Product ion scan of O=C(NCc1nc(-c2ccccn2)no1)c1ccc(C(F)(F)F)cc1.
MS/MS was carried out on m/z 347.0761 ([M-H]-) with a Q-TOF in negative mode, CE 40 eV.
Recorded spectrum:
Dominant (above 30% of base peak) at m/z 145.026 [C7H4F3-], 188.033 [C8H5F3NO-].
Intermediate (5-30%) at m/z 170.021 [C8H3F3N-], 200.036, 180.025, 180.030, 215.045, 170.024.
CCS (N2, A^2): 183.6
